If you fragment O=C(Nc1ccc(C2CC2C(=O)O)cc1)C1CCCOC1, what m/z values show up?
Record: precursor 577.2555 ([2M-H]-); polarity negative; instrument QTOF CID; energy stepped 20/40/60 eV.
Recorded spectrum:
abundant (30-100%) | 288.1245 [C16H18NO4-]
less abundant (5-30%) | 132.0814 [C9H10N-] 244.1371
low abundance (0-5%) | 131.0731
